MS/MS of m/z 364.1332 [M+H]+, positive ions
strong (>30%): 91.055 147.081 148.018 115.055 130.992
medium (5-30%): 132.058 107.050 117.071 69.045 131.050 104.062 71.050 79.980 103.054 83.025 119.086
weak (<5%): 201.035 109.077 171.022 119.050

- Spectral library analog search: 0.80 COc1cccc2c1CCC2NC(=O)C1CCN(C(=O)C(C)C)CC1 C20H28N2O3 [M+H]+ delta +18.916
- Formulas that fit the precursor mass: C17H21N3O4S (+1.8 ppm), C23H16F3N (+6.7 ppm), C17H22ClN5S (-6.9 ppm); 93 CHNOPSFCl formulas within 10 ppm
- Suggest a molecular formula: C17H21N3O4S
- Parent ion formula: C17H22N3O4S+
- What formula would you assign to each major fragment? 147.081 C10H11O+; 115.055 C9H7+; 91.055 C7H7+
- Calculate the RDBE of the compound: 9
- Structural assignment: COc1cccc2c1CCC2NS(=O)(=O)c1cnn(C2CCOC2)c1
- Instrument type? Bruker timsTOF Pro 2
- Collision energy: 60 eV
- CCS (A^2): 179.3
